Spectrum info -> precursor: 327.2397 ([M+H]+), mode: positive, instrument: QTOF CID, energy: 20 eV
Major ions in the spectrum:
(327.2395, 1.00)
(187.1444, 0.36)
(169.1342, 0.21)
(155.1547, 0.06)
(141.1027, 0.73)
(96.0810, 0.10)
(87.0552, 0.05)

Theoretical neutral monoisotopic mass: 326.2318. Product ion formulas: 187.1444 C9H19N2O2+; 169.1342 C9H17N2O+; 141.1027 C7H13N2O+. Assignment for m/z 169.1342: C9H17N2O+. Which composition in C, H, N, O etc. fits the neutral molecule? C16H30N4O3. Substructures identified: amide, tertiary amine, urea, piperidine. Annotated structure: CC1CCCCN1CCNC(=O)N1CCC(OCC(N)=O)CC1.
